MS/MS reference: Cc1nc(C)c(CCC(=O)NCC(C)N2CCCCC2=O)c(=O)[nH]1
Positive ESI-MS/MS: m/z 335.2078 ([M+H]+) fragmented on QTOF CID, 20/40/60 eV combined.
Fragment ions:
82.0652 = 0.02 C5H8N+, 96.0446 = 0.03 C5H6NO+, 112.1124 = 0.05 C7H14N+, 137.0715 = 0.42 C7H9N2O+, 139.1235 = 0.03 C8H15N2+, 140.1076 = 1.00 C8H14NO+, 151.0873 = 0.25 C8H11N2O+, 157.1343 = 0.23 C8H17N2O+, 179.0822 = 0.39 C9H11N2O2+, 335.2092 = 0.24 C17H27N4O3+
CCS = 185.3
